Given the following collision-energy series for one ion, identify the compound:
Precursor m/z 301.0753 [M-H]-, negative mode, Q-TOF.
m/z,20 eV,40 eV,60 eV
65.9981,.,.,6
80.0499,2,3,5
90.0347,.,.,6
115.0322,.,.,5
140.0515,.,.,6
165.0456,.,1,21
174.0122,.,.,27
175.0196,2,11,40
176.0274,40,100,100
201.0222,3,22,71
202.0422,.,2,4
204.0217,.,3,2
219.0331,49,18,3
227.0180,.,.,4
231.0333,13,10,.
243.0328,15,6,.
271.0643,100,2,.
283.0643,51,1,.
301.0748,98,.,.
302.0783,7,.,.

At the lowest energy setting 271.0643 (C15H12ClN2O-) is the base peak; at the highest, 176.0274 (C10H7ClN-) is.
fragments: 283.0643 C16H12ClN2O-; 271.0643 C15H12ClN2O-; 243.0328 C13H8ClN2O-; 231.0333 C12H8ClN2O-; 219.0331 C11H8ClN2O-; 201.0222 C11H6ClN2-; 176.0274 C10H7ClN-; 174.0122 C10H5ClN-
formula: C16H15ClN2O2
smiles: O=C(c1cc(-c2ccc(Cl)cc2)c[nH]1)N1CCC12COC2
